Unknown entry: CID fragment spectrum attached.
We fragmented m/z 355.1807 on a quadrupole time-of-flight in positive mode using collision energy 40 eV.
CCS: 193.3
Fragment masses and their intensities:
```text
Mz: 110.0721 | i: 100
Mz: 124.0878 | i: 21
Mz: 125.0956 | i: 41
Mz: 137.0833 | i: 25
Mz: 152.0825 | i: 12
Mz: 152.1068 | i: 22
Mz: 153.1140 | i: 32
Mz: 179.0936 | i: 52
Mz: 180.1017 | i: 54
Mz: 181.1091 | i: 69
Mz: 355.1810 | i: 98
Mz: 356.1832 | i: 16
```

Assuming [M+H]+, what neutral mass results? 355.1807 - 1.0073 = 354.1734 Da.
Elemental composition C16H26N4O3S (+2.4 ppm, RDBE 6), picked from 49 formulas within 10 ppm.
Can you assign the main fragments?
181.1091 C8H13N4O+, loss of C8H14O2S
179.0936 C8H11N4O+, loss of C8H16O2S
153.1140 C7H13N4+, loss of C9H14O3S
152.0825 C7H10N3O+, loss of C9H17NO2S
137.0833 C6H9N4+, loss of C10H18O3S
124.0878 C6H10N3+, loss of C10H17NO3S
110.0721 C5H8N3+, loss of C11H19NO3S
Substructure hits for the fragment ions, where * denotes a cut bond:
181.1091 *N1CCN(c2cnn(C)c2)C(=O)C1
179.0936 *N1CCN(c2cnn(C)c2)C(=O)C1
124.0878 *CCN(*)c1cnn(C)c1
110.0721 *CN(*)c1cnn(C)c1
Final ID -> Cn1cc(N2CCN(S(=O)(=O)CC3(C)CCCCC3)CC2=O)cn1 | C16H26N4O3S
